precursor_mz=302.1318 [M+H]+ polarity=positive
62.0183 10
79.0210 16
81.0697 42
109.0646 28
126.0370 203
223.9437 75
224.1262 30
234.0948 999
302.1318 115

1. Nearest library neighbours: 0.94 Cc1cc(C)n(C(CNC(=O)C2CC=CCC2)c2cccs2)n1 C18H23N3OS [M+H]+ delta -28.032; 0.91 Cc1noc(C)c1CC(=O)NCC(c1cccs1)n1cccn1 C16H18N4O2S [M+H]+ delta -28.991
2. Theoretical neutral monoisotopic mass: 301.1249
3. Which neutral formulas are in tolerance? C8H23N5O3S2 (+1.0 ppm), C16H19N3OS (-1.2 ppm), C10H22Cl2FN5 (+3.0 ppm), C11H19F4N3S (+3.1 ppm), C12H22ClF2NO3 (-3.7 ppm); 15 CHNOPSFCl formulas within 5 ppm
4. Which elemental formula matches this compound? C16H19N3OS
5. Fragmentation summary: 234.0948 C13H16NOS+, 126.0370 C6H8NS+, 81.0697 C6H9+
6. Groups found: amide, thiophene, pyrazole
7. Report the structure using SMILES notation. O=C(NCC(c1ccsc1)n1cccn1)C1CC=CCC1
8. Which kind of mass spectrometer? Orbitrap ID-X
9. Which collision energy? 15% (normalized)
